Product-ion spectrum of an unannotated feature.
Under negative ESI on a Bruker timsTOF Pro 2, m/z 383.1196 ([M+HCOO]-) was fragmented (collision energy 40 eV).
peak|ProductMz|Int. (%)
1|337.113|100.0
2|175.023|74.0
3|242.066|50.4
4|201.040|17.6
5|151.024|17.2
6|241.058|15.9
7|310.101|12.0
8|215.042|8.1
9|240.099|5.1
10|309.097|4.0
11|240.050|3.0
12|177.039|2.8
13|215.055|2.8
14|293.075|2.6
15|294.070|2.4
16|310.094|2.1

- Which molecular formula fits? C13H13F3N8
- Deduced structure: Cc1cc(N2CCn3c(C)nnc3C2)n2nc(C(F)(F)F)nc2n1
